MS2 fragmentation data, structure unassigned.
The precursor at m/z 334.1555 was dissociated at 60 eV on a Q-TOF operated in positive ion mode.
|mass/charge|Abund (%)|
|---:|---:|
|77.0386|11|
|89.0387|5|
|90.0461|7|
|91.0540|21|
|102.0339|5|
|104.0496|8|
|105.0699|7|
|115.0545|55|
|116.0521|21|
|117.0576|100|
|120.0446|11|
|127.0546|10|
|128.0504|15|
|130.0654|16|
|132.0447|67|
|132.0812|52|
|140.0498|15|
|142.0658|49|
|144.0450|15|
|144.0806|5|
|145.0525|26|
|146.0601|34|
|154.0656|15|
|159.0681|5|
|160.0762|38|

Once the [M+H]+ adduct is accounted for, M = 334.1555 - 1.0073 = 333.1482 Da.
Formula: C20H19N3O2, +1.5 ppm, RDBE 13 (one of 46 candidates at 10 ppm).
Key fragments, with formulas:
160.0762 C10H10NO+, loss of C10H10N2O
146.0601 C9H8NO+, loss of C11H12N2O
142.0658 C10H8N+, loss of C10H12N2O2
132.0812 C9H10N+, loss of C11H10N2O2
132.0447 C8H6NO+, loss of C12H14N2O
117.0576 C8H7N+, loss of C12H13N2O2
115.0545 C9H7+, loss of C11H13N3O2
Matched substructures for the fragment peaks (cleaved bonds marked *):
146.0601 *CCOc1ccccc1C#N
132.0447 *COc1ccccc1C#N
Solution: 2-(2-{2-oxo-1,2-dihydrospiro[indole-3,3'-pyrrolidin]-1'-yl}ethoxy)benzonitrile (C20H19N3O2), SMILES C1CC2(CN1CCOc1ccccc1C#N)C(=O)Nc1ccccc12.
